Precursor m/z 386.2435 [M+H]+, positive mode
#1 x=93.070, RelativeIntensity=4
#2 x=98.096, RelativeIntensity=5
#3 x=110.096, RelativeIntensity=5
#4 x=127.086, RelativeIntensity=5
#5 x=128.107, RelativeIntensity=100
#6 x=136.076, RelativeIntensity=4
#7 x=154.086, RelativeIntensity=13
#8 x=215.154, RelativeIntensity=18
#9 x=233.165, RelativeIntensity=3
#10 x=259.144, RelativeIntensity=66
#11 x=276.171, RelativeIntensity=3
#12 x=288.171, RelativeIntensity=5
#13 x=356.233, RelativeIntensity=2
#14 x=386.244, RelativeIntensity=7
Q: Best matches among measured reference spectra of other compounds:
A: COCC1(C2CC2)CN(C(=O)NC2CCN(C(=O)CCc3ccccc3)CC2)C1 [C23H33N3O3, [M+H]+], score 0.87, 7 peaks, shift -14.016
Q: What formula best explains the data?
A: C22H31N3O3
Q: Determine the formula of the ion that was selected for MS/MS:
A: C22H32N3O3+
Q: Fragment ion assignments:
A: 259.144 C15H19N2O2+; 215.154 C14H19N2+; 128.107 C7H14NO+
Q: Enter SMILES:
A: O=C(CCc1ccccc1)N1CCC(NC(=O)N2CCC3(CCO3)CC2)CC1
Q: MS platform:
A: Orbitrap ID-X
Q: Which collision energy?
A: NCE 20
